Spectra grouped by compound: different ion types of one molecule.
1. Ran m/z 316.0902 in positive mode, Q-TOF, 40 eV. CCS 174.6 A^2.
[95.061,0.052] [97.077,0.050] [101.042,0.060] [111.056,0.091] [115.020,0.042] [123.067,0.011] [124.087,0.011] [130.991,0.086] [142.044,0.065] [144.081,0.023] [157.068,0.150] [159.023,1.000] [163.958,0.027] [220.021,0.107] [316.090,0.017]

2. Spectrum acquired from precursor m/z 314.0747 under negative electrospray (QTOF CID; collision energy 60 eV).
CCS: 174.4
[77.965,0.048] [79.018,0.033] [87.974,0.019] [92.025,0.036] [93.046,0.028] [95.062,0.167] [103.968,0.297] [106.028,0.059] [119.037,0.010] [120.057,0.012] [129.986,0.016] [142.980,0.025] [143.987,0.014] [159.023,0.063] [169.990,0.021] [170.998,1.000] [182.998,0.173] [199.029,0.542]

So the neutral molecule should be 315.0829 from 316.0902 as [M+H]+, 315.0820 from 314.0747 as [M-H]-.
{"formula": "C11H17N5O2S2", "fragments": "from the [M-H]- precursor, 159.023 C5H7N2O2S-, 95.062 C5H7N2-, 77.965 NO2S-", "smiles": "CCn1cc(S(=O)(=O)Nc2nnc(C(C)(C)C)s2)cn1"}
